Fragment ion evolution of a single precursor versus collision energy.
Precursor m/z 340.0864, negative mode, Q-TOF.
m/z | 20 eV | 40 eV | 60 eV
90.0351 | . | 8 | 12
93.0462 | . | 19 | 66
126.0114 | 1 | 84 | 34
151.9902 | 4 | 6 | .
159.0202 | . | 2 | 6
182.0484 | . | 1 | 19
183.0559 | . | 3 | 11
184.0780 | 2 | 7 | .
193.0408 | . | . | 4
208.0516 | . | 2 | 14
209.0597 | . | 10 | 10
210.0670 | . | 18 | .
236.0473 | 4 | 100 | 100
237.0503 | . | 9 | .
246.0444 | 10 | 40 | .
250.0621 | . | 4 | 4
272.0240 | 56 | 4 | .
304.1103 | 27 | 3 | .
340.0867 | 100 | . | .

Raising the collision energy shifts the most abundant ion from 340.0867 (C18H15ClN3O2-) to 236.0473 (C13H6N3O2-).
adduct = [M-H]-
formula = C18H16ClN3O2
smiles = C#CCCCC(=O)Nc1ccc(C(=O)Nc2cccnc2)c(Cl)c1
